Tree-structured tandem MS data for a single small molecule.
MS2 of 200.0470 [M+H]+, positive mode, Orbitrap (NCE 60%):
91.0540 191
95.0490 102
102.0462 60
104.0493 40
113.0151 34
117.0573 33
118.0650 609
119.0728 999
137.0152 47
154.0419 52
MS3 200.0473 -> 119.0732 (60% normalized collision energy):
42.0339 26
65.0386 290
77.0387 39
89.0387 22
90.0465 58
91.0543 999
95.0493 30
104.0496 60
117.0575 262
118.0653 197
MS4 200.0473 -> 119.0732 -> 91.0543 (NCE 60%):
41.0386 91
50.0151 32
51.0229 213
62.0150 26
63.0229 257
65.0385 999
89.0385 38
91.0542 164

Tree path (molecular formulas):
C9H11ClNO2+ -(CH2ClO2)-> C8H9N+ -(CH2N)-> C7H7+
Q: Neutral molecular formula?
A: C9H10ClNO2
Q: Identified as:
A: Fenclonine
Q: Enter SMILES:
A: NC(Cc1ccc(Cl)cc1)C(=O)O
